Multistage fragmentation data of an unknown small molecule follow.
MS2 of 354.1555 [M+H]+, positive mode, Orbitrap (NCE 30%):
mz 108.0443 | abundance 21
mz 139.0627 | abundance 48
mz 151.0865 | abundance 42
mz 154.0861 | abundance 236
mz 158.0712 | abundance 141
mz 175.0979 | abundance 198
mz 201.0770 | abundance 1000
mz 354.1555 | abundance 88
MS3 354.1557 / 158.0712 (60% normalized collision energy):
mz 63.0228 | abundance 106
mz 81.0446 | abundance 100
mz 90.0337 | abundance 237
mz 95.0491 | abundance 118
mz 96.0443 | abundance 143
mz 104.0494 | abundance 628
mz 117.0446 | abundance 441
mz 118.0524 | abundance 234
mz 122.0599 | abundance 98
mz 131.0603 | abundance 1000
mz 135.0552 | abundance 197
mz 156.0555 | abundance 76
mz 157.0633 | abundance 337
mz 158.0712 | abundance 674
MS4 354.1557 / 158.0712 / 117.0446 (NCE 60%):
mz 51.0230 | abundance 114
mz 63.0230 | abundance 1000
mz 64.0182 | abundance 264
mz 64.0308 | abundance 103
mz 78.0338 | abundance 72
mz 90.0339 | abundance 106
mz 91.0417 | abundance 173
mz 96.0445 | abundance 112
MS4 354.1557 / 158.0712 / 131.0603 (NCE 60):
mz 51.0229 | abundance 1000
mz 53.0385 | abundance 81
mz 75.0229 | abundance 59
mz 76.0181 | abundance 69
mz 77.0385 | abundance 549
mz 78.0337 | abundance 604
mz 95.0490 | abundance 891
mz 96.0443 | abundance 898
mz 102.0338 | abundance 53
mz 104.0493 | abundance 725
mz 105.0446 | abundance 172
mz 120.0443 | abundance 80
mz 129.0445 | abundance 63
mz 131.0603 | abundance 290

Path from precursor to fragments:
C18H20N5O3+, minus C9H12N2O3 gives C9H8N3+, minus C2H3N gives C7H5N2+
C18H20N5O3+, minus C9H12N2O3 gives C9H8N3+, minus CHN gives C8H7N2+
Question: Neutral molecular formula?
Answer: C18H19N5O3
Question: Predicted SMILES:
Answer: COc1ccc(OC)c(NC(=O)NCc2cccnc2-n2ccnc2)c1
